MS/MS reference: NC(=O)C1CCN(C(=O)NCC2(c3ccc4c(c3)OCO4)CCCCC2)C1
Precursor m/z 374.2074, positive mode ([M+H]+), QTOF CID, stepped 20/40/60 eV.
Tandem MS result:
strong (>30%): 98.060 [C5H8NO+] 115.087 [C5H11N2O+] 135.044 [C8H7O2+] 141.066 [C6H9N2O2+] 158.093 [C6H12N3O2+] 374.208 [C20H28N3O4+]
medium (5-30%): 86.060 [C4H8NO+] 124.040 [C6H6NO2+]
